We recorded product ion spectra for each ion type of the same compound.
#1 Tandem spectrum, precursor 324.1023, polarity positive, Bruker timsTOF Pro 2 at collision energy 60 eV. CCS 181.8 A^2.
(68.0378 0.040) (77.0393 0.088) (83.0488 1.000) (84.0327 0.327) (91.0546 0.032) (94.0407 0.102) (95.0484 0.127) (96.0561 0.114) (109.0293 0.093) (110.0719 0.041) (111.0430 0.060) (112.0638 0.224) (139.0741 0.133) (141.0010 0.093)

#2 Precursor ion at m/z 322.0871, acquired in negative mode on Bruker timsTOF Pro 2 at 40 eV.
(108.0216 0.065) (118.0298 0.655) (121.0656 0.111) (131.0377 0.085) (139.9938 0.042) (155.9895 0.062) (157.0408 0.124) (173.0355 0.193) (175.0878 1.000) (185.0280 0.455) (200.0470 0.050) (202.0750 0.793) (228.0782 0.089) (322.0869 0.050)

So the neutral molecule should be 323.0950 from 324.1023 as [M+H]+, 323.0944 from 322.0871 as [M-H]-.
- From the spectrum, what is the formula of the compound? C14H17N3O4S
- Which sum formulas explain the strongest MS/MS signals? from the [M-H]- precursor, 185.0280 C8H9O3S-; 139.9938 C4H2N3OS-; 121.0656 C8H9O-; 108.0216 C4H2N3O-
- Candidate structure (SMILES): CCn1cncc(NS(=O)(=O)c2ccc(OCC)cc2)c1=O
